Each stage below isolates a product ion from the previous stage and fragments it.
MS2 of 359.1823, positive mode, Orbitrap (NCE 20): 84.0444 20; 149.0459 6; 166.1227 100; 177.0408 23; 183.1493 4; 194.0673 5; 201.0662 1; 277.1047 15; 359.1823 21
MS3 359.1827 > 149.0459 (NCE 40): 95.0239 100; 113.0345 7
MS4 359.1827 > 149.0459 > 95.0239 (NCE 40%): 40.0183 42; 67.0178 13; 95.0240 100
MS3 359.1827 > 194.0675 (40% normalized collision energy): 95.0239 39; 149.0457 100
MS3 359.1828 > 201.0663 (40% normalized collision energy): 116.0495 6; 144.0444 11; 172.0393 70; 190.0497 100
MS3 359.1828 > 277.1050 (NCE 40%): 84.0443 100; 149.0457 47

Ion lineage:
C17H23N6O3+ -(C11H18N2O2)-> C6H5N4O+ -(C2H2N2)-> C4H3N2O+
C17H23N6O3+ -(C10H15NO)-> C7H8N5O2+
C17H23N6O3+ -(C6H10)-> C11H13N6O3+
Q: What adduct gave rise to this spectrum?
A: [M+H]+
Q: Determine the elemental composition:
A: C17H22N6O3
Q: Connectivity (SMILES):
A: O=c1c2ccnn2cnn1CC(=O)NC1CC(=O)N(C2CCCCC2)C1
